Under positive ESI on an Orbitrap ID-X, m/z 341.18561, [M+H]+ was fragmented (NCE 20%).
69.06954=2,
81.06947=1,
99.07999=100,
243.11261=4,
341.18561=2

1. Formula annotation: C20H24N2O3
2. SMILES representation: CCN(C(=O)c1ccnc(OCC2CCOCC2)c1)c1ccccc1
